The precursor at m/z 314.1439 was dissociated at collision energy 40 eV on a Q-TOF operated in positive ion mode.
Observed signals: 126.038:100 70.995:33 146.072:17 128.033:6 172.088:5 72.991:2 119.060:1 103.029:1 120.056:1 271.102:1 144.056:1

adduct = [M+H]+
neutral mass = 313.1361
precursor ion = C16H20N5S+
fragments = 172.088 C10H10N3+, 146.072 C8H8N3+, 126.038 C6H8NS+
formula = C16H19N5S
rdbe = 10
groups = tertiary amine, nitrile, pyridine, piperazine, thiazole
smiles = CCc1nc(CN2CCN(c3cc(C#N)ccn3)CC2)cs1
